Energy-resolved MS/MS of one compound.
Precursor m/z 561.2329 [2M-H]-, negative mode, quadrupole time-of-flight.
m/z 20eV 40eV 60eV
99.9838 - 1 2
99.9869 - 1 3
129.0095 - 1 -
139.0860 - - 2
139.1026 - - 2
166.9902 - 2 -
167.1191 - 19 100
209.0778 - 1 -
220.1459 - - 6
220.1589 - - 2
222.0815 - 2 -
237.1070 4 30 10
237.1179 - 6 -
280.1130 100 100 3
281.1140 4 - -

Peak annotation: 167.1191 C9H15N2O-
Candidate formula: C13H19N3O2S
Suggested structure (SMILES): O=C(NCc1csc(=O)[nH]1)C1CCN(C2CC2)CC1
